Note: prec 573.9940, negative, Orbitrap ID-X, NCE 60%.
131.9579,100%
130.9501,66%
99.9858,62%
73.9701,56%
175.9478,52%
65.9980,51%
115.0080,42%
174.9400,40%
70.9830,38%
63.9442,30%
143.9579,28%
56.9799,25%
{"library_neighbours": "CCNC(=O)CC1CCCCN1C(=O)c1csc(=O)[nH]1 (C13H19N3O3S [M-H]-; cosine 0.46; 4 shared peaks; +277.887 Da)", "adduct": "[M-H]-", "neutral_mass": "575.0021", "formula": "C17H17N7O8S4", "precursor_ion": "C17H16N7O8S4-", "class": "Beta lactams", "groups": "carboxylic acid; amide; lactam; methoxy; thioether", "smiles": "COC1(NC(=O)C2SC(=C(C(N)=O)C(=O)O)S2)C(=O)N2C(C(=O)O)=C(CSc3nnnn3C)CSC21", "name": "cefotetan"}
